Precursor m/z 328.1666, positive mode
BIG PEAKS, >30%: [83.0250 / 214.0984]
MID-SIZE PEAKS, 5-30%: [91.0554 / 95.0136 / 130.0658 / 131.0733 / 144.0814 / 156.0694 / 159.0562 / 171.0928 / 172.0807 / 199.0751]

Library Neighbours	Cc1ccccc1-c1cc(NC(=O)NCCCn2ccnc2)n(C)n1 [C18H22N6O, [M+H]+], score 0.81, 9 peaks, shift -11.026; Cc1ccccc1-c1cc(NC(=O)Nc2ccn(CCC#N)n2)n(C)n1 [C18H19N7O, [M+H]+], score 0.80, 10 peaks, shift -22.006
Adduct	[M+H]+
Formula	C18H21N3O3
Groups	ester, amide, benzene ring, pyrazole
Smiles	CCOC(=O)C1(C(=O)Nc2cc(-c3ccccc3C)nn2C)CC1
Instrument	Bruker timsTOF Pro 2
Collision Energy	60 eV
Ccs	185.2
